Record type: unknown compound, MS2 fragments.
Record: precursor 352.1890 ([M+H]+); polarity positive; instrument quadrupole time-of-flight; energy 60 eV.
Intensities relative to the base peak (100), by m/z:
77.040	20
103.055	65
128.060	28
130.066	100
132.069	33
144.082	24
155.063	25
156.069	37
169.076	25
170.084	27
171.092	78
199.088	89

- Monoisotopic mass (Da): 351.1808
- Formula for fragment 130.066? C9H8N+
- Which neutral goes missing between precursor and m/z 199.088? C6H11N5
- Any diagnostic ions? 77.040 = phenyl
- Suggest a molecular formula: C18H21N7O
- State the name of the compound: 1-[4-(3,5-dimethyl-1H-pyrazol-1-yl)benzoyl]-3-(1H-1,2,3,4-tetrazol-5-yl)piperidine
- Candidate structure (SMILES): C(=O)(c1ccc(-n2nc(C)cc2C)cc1)N1CCCC(c2nnn[nH]2)C1
